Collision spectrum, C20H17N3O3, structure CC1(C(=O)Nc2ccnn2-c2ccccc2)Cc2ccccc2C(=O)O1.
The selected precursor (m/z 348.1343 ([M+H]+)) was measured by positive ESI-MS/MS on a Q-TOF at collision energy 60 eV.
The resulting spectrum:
    m/z 91.055 rel 20 assignment C7H7+
    m/z 105.070 rel 16 assignment C8H9+
    m/z 106.066 rel 17
    m/z 115.055 rel 100 assignment C9H7+
    m/z 117.070 rel 20 assignment C9H9+
    m/z 119.061 rel 13
    m/z 143.051 rel 71 assignment C10H7O+
    m/z 145.065 rel 15 assignment C10H9O+
    m/z 160.087 rel 9 assignment C9H10N3+
    m/z 186.067 rel 11 assignment C10H8N3O+
